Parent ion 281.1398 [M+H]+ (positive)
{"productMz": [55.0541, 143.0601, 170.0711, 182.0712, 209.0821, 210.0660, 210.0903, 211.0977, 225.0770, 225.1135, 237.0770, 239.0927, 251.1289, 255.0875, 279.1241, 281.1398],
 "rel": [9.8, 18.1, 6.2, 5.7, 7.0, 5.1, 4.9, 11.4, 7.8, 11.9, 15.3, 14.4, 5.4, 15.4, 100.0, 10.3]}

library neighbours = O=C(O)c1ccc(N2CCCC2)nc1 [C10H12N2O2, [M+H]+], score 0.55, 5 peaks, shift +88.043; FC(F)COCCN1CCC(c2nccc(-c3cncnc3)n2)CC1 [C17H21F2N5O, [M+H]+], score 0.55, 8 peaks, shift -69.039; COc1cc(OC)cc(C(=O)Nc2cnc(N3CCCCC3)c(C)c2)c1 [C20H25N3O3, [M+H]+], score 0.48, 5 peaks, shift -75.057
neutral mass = 280.1324
candidate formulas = C16H16N4O (+0.4 ppm), C8H17F5N4O (+1.0 ppm), C12H21FO6 (+1.1 ppm), C13H25FOS2 (-2.0 ppm), C13H17FN4O2 (-3.7 ppm); 8 CHNOPSFCl formulas within 5 ppm
formula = C16H16N4O
fragments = 239.0927 C13H11N4O+; 237.0770 C13H9N4O+; 225.1135 C13H13N4+; 211.0977 C12H11N4+; 55.0541 C4H7+
rdbe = 11
smiles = Cc1nn2c(nc(N3CCCC3)c3ccccc32)c1C=O
instrument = Orbitrap ID-X
collision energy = NCE 60
